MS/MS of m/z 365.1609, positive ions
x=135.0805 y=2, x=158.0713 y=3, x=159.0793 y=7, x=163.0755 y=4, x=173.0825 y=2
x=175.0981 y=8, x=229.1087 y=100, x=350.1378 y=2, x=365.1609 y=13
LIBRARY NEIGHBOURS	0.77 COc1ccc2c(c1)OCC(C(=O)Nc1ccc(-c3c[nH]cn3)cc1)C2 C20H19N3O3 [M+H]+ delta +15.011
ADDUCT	[M+H]+
CANDIDATE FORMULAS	C20H20N4O3 (+0.2 ppm), C8H20F4N10S (+1.9 ppm), C15H29ClN4S2 (+3.9 ppm), C17H27ClF2N2S (-4.2 ppm); 40 CHNOPSFCl formulas within 5 ppm
FORMULA	C20H20N4O3
RDBE	13
SMILES	COc1ccc2c(c1)CC(C(=O)NCc1ccnc(-n3ccnc3)c1)CO2
INSTRUMENT	Orbitrap ID-X
COLLISION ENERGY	NCE 45%
